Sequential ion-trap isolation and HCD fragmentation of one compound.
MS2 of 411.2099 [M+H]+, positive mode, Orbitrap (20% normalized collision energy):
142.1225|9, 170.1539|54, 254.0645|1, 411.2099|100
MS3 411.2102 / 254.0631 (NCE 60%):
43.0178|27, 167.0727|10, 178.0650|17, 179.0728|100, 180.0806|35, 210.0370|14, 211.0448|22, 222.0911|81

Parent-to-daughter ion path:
C24H31N2O2S+, minus C9H19NO gives C15H12NOS+
Q: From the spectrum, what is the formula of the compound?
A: C24H30N2O2S
Q: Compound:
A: Piperacetazine
Q: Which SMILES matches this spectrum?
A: CC(=O)c1ccc2c(c1)N(CCCN1CCC(CCO)CC1)c1ccccc1S2
